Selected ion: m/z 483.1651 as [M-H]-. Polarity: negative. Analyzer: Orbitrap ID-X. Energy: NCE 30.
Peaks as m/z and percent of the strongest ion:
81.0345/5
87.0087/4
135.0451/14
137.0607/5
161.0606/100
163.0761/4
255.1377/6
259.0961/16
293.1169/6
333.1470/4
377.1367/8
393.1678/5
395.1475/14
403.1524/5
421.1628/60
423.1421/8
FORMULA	C26H28O9
GROUPS	lactone; ketone; furan; epoxide
SMILES	CC1(C)OC2CC(=O)OCC23C1=C(O)C(=O)C1(C)C3CCC2(C)C(c3ccoc3)OC(=O)C3OC321
NAME	Limonin diosphenol
MAIN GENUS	Tetradium
